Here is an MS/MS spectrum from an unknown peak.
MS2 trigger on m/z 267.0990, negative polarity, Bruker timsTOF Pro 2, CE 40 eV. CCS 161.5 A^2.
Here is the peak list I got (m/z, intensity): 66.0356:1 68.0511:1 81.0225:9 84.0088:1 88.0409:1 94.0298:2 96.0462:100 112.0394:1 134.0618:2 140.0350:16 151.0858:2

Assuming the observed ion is [M-H]-, M is 267.0990 + 1.0073 = 268.1063 Da.
Formula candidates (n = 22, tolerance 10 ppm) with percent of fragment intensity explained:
C12H16N2O5 +1.3 ppm, 100%
C10H18F2N2O2S +2.1 ppm, 100%
C10H13FN6O2 -7.9 ppm, 100%
C11H17N4O2P -9.8 ppm, 100%
Result: C12H16N2O5 (+1.3 ppm, RDBE 6). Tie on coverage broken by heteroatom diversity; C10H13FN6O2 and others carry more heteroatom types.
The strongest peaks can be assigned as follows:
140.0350 C6H6NO3-, loss of C6H9NO2
96.0462 C5H6NO-, loss of C7H9NO4
81.0225 C4H3NO-, loss of C8H12NO4
Portions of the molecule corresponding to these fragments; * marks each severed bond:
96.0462 *c1ncoc1CC
81.0225 *Cc1ocnc1*
The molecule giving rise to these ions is CCc1ocnc1C(=O)N1CCOC(CC(=O)O)C1 (C12H16N2O5).
